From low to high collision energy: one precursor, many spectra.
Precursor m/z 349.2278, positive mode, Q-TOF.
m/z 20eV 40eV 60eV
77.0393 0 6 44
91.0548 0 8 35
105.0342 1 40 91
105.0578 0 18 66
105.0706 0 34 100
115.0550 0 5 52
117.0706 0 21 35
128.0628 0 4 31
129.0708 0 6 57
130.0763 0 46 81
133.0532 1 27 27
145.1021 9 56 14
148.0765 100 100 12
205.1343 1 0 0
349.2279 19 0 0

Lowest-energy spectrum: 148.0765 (C9H10NO+) on top. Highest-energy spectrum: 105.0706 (C8H9+) on top.
adduct	[M+H]+
fragments	148.0765 C9H10NO+; 145.1021 C11H13+; 133.0532 C8H7NO+; 129.0708 C10H9+; 128.0628 C10H8+; 117.0706 C9H9+; 115.0550 C9H7+; 105.0706 C8H9+
formula	C23H28N2O
name	4-(1-aminoethyl)-N-cyclopropyl-N-[3-(2-methylphenyl)cyclobutyl]benzamide
smiles	Cc1ccccc1C1CC(N(C(=O)c2ccc(C(C)N)cc2)C2CC2)C1
